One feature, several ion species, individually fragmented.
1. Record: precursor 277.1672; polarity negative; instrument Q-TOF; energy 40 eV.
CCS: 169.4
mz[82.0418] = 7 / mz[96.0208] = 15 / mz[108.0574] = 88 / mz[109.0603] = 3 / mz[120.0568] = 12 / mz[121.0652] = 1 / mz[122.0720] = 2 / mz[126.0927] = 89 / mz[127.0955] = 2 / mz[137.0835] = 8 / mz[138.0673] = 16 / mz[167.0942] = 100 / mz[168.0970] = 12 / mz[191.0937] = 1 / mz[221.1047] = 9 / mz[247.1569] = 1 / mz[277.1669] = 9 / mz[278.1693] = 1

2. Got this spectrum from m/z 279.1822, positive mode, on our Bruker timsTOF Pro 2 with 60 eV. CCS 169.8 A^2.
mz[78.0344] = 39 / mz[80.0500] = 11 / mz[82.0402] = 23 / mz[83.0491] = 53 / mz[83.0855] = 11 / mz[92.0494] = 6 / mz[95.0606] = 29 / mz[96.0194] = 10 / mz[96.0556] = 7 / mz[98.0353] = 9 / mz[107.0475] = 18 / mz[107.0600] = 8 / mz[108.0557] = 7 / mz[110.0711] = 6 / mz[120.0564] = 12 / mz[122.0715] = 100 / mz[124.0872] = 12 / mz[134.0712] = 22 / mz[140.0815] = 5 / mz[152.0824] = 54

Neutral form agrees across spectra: 278.1745 from 277.1672 as [M-H]-; 278.1749 from 279.1822 as [M+H]+.
Chemical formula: C14H22N4O2
Write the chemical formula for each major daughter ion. from the [M-H]- precursor, 167.0942 C7H11N4O-; 138.0673 C6H8N3O-; 126.0927 C7H12NO-; 108.0574 C5H6N3-; 96.0208 C3H2N3O-
Q: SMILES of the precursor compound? CC1(C)CC(C(=O)NCC2CCOC2c2ncn[nH]2)C1
